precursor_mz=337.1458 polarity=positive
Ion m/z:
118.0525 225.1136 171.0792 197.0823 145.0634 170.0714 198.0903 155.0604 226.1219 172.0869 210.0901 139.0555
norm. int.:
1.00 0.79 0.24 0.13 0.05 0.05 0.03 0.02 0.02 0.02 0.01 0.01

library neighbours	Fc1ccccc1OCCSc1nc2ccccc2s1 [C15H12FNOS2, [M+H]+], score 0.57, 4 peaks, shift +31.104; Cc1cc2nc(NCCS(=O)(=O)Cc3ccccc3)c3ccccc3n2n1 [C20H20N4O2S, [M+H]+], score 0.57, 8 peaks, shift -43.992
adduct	[M+H-H2O]+
neutral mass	354.1492
formula	C19H19FN4O2
fragments	225.1136 C13H13N4+, 197.0823 C11H9N4+, 171.0792 C10H9N3+, 170.0714 C10H8N3+, 145.0634 C8H7N3+
smiles	CCc1nc(-c2ccccc2NC(=O)C(C)Oc2ccccc2F)n[nH]1
instrument	Orbitrap ID-X
collision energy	60% (normalized)
